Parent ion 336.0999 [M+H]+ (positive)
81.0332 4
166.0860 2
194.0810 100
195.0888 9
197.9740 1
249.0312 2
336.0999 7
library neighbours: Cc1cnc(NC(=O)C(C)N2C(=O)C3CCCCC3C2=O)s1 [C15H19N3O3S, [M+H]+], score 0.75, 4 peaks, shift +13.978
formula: C17H18ClNO4
rdbe: 9
smiles: Clc1ccc(OCc2ccc(C(=O)N3CCOCC3)o2)cc1C
instrument: Orbitrap ID-X
collision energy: 20% (normalized)
